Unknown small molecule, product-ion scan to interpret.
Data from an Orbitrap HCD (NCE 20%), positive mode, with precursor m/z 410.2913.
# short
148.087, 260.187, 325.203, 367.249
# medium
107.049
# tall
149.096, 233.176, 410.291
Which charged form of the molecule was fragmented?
[M+H]+
MolecularFormula:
C24H35N5O
Functional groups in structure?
tertiary amine, benzene ring, piperazine, pyrimidine
Structure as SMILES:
CCCN1CCN(c2ncc3c(n2)CCN(Cc2ccc(OC(C)C)cc2)C3)CC1
What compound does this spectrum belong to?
1-(6-{[4-(PROPAN-2-YLOXY)PHENYL]METHYL}-5H,6H,7H,8H-PYRIDO[4,3-D]PYRIMIDIN-2-YL)-4-PROPYLPIPERAZINE
